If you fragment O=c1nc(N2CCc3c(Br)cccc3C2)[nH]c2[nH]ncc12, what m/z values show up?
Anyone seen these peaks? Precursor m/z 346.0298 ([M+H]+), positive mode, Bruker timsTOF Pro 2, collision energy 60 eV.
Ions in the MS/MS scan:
data = {79.0283: 2, 115.0551: (10, "C9H7+"), 116.0626: (17, "C9H8+"), 122.0361: 5, 127.0433: 2, 132.0834: (3, "C9H10N+"), 135.0311: (100, "C5H3N4O+"), 164.0572: (2, "C6H6N5O+"), 164.0622: 4}
